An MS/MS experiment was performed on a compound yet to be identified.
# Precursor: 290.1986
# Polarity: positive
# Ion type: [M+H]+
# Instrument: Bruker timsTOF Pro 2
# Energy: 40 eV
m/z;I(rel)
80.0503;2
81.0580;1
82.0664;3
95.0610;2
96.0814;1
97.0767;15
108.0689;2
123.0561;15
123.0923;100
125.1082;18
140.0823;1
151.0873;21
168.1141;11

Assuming [M+H]+, what neutral mass results? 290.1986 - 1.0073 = 289.1913 Da.
10 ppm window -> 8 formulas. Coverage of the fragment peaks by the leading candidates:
C12H24FN5O2 -0.3 ppm, 81%
C13H28N3O2P -2.0 ppm, 81%
C15H23N5O +3.7 ppm, 100%
C15H23N5O was retained as the molecular formula: +3.7 ppm, RDBE 7, best fragment agreement.
So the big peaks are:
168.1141 C8H14N3O+, loss of C7H10N2
151.0873 C8H11N2O+, loss of C7H13N3
125.1082 C7H13N2+, loss of C8H11N3O
123.0923 C7H11N2+, loss of C8H13N3O
123.0561 C6H7N2O+, loss of C9H17N3
97.0767 C5H9N2+, loss of C10H15N3O
Fragment-to-structure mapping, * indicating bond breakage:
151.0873 *C(=O)c1c(C)nn(CC)c1C
123.0561 *C(=O)c1c(C)nn(*)c1C
97.0767 *c1cnn(C)c1C
Pretty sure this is N-[1-(1,5-dimethyl-1H-pyrazol-4-yl)ethyl]-1-ethyl-3,5-dimethyl-1H-pyrazole-4-carboxamide, C15H23N5O, SMILES CCn1nc(C)c(C(=O)NC(C)c2cnn(C)c2C)c1C.
